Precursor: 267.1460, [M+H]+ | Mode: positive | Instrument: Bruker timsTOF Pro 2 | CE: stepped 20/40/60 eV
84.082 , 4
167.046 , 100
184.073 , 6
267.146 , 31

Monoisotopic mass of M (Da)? 266.1379
Formula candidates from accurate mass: C12H18N4O3 (+3.1 ppm), C11H23ClN2O3 (-3.7 ppm), C7H19ClN8O (+6.3 ppm), C12H18F4N2 (-7.1 ppm), C11H22O7 (+8.2 ppm); 12 CHNOPSFCl formulas within 10 ppm
Anyone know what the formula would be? C12H18N4O3
Give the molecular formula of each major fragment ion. 184.073 C7H10N3O3+; 167.046 C7H7N2O3+; 84.082 C5H10N+
Signature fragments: 84.082 = tetrahydropyridinium (piperidine type)
SMILES: COc1ncnc(OC)c1C(=O)NC1CCNCC1
